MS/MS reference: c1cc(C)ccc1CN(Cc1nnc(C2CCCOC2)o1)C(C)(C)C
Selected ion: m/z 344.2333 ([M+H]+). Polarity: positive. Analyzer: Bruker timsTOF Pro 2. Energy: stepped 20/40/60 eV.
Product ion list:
strong (>30%): 105.071
medium (5-30%): 134.097 155.082 190.160 259.145 288.171
weak (<5%): 77.040 79.055 103.055 344.234
